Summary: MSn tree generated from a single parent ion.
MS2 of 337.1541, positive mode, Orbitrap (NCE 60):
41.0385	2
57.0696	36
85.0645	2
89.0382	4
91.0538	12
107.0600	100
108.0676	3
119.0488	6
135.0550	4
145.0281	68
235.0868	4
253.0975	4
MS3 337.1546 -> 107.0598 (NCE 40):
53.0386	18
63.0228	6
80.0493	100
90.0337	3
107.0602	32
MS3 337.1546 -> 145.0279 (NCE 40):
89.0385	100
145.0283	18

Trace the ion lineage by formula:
C20H21N2O3+ -(C14H14O3)-> C6H7N2+
C20H21N2O3+ -(C11H16N2O)-> C9H5O2+
- How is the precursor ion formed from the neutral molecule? [M+H]+
- State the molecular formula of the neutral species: C20H20N2O3
- Deduced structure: CC(C)CC(=O)Nc1ccc(NC(=O)c2cc3ccccc3o2)cc1
- Name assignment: N-{4-[(3-methylbutanoyl)amino]phenyl}-1-benzofuran-2-carboxamide
